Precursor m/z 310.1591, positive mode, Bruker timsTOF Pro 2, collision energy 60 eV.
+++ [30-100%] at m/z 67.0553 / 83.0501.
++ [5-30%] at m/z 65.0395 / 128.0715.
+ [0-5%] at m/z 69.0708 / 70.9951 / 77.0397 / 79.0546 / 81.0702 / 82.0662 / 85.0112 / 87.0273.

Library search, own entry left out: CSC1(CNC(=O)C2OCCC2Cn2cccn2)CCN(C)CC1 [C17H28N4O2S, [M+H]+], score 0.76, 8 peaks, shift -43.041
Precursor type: [M+H]+
Which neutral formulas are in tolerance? C12H24FN3O3S (-1.3 ppm), C15H23N3O2S (+2.3 ppm), C20H20FNO (-3.5 ppm); 25 CHNOPSFCl formulas within 10 ppm
What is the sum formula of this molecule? C15H23N3O2S
Major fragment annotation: 128.0715 C6H10NO2+, 87.0273 C4H7S+, 83.0501 C5H7O+, 67.0553 C5H7+, 65.0395 C5H5+
Degree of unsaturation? 6
Annotated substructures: amide, thioether, pyrazole
Structure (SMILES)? O1CCC(Cn2cccn2)C1C(=O)NCC1(SC)CCC1
